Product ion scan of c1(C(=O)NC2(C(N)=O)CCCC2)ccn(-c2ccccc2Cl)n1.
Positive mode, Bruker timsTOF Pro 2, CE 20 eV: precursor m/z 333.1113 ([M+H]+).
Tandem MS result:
            peak_mz  relative abundance
           289.0891                  13
           288.0917                 100
           271.1140                   5
           259.0037                   5
           157.1245                   5
            87.0330                   5
